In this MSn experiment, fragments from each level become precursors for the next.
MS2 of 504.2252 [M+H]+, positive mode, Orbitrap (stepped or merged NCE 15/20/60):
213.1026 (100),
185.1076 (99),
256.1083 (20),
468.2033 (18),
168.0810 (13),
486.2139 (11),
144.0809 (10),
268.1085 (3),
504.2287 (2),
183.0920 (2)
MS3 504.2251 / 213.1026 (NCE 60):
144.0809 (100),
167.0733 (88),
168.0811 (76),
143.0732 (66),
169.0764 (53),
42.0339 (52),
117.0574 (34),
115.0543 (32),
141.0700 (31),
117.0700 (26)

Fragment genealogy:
C27H30N5O5+, minus C14H17N3O4 gives C13H13N2O+
{"formula": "C27H29N5O5", "smiles": "CC(C)C1(O)NC(=O)C(CC2(O)c3ccccc3N3C(=O)C(C)(C)NC32)n2c1nc1ccccc1c2=O", "name": "Scequinadoline I", "reported_from": "Pseudallescheria boydii"}
